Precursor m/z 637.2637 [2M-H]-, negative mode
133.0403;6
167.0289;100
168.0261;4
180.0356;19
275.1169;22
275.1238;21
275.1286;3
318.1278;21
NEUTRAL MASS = 319.1354
FORMULA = C16H21N3O2S
PRECURSOR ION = C32H41N6O4S2-
FRAGMENTS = 275.1238 C15H19N2OS-; 167.0289 C7H7N2OS-; 133.0403 C7H5N2O-
SMILES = C1CC1c1cc(O)nc(SC2CC3CCCCC3NC2=O)n1
NAME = 3-[(4-cyclopropyl-6-hydroxypyrimidin-2-yl)sulfanyl]-decahydroquinolin-2-one
INSTRUMENT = Bruker timsTOF Pro 2
COLLISION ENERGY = 60 eV
CCS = 242.8
